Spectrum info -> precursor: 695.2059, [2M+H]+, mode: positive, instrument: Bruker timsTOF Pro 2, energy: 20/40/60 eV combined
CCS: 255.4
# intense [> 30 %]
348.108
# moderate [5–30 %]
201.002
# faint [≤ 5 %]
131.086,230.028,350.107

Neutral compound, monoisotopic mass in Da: 347.0991
What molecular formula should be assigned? C18H18FNO3S
Which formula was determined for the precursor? C36H37F2N2O6S2+
Fragmentation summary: 131.086 C10H11+
Structure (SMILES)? CS(=O)(=O)c1ccc(F)c(C(=O)N2CCC(c3ccccc3)C2)c1
